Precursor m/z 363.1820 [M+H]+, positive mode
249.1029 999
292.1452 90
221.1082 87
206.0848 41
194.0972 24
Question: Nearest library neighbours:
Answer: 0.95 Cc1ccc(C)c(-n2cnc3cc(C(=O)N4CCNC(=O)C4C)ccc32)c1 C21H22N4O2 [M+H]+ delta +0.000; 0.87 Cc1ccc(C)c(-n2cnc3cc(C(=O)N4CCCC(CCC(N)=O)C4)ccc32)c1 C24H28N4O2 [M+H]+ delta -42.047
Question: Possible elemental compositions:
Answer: C10H27FN6O5S (-0.1 ppm), C21H22N4O2 (+1.2 ppm), C16H25F3N4S (-1.3 ppm), C17H27FO7 (+1.8 ppm); 68 CHNOPSFCl formulas within 10 ppm
Question: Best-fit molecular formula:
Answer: C21H22N4O2
Question: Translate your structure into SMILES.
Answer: Cc1ccc(C)c(-n2cnc3cc(C(=O)NC4CC(C(N)=O)C4)ccc32)c1
Question: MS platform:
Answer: Bruker timsTOF Pro 2
Question: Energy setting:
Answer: 40 eV
Question: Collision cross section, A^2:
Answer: 199.0
